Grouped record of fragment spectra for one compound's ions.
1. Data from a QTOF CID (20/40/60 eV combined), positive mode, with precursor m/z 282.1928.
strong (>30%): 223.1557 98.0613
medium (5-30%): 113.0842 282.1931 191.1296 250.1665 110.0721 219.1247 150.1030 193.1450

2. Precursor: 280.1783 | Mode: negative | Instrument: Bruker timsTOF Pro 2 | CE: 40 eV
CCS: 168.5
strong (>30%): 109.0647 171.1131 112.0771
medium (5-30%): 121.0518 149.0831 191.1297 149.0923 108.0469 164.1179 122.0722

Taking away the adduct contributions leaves 281.1855 from 282.1928 as [M+H]+, 281.1856 from 280.1783 as [M-H]-.
- What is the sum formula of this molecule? C13H23N5O2
- Fragment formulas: from the [M-H]- precursor, 171.1131 C8H15N2O2-, 149.0831 C7H9N4-, 121.0518 C5H5N4-, 112.0771 C6H10NO-, 109.0647 C7H9O-
- Suggested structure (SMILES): CCc1nc(CN2CCCC2(COC)C(=O)NC)n[nH]1
